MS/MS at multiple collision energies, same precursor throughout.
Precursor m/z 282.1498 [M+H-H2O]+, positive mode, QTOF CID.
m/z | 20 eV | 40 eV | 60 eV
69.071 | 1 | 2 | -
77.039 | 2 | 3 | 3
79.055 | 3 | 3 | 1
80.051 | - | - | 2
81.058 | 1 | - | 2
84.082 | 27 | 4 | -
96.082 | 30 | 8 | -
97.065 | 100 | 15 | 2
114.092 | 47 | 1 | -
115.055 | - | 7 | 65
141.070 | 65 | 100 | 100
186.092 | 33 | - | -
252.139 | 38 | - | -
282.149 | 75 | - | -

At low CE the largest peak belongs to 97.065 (C6H9O+); by high CE, 141.070 (C11H9+) is largest.
1. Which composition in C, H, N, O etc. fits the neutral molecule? C18H21NO3
2. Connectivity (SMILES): O=C(Cc1cccc2ccccc12)NCC1(O)CCOCC1
